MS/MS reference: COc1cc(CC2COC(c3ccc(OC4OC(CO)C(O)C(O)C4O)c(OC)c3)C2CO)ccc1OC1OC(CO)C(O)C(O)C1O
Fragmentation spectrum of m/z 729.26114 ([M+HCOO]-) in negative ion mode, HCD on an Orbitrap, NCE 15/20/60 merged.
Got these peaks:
m/z	intensità	assegnazione
175.07606	100	C11H11O2-
359.14774	93	C20H23O6-
160.05278	85	C10H8O2-
329.13765	73	C19H21O5-
178.06317	68	C10H10O3-
192.07877	44	C11H12O3-
521.20055	37	C26H33O11-
159.04498	17	C10H7O2-
177.05541	13	C10H9O3-
161.06058	13	C10H9O2-
173.06053	10	C11H9O2-
193.08644	9	C11H13O3-
